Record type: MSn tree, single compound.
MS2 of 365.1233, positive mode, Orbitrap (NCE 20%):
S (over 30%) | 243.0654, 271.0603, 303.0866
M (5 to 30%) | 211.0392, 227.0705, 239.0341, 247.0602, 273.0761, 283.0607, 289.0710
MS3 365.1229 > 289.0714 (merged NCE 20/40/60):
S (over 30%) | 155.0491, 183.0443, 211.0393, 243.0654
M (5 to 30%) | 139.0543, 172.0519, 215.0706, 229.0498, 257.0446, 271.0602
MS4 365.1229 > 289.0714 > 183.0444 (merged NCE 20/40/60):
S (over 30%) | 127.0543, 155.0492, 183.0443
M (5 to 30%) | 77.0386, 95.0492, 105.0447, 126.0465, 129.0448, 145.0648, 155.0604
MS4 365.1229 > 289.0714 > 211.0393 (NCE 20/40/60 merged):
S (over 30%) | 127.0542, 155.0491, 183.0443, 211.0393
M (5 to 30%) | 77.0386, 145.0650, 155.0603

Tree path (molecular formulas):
C18H21O8+ -(C3H8O2)-> C15H13O6+ -(C3H6O4)-> C12H7O2+
C18H21O8+ -(C3H8O2)-> C15H13O6+ -(C2H6O3)-> C13H7O3+
1. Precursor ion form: [M+H]+
2. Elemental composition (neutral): C18H20O8
3. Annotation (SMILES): COC(=O)CC1CC2(C(=O)c3c(O)cccc3C2(O)C(=O)OC)C(C)O1
